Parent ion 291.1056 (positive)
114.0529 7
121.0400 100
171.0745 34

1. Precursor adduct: [M+H]+
2. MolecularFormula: C11H13F3N4O2
3. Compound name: N-methyl-2-{[(pyridin-3-yl)carbamoyl]amino}-N-(2,2,2-trifluoroethyl)acetamide
4. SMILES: CN(CC(F)(F)F)C(=O)CNC(=O)Nc1cccnc1
5. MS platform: Bruker timsTOF Pro 2
6. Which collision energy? 20 eV
7. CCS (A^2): 164.3
